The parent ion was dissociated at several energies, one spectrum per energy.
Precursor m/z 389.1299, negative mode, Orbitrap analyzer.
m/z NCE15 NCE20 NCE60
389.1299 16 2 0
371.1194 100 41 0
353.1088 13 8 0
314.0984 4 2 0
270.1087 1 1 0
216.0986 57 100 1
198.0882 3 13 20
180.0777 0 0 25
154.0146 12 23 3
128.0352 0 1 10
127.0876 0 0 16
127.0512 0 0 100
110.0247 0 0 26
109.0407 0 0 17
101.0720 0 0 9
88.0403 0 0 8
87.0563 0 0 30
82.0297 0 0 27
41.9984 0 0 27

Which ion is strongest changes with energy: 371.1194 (C14H19N4O8-) at the low end, 127.0512 (C5H7N2O2-) at the high end.
Identify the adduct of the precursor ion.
[M-H]-
Molecular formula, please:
C14H22N4O9
Resolved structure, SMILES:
OC(=O)CC(NC(=O)C(CCC(=O)O)NC(=O)C(C)N)C(=O)NCC(=O)O
Molecule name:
Epitalon
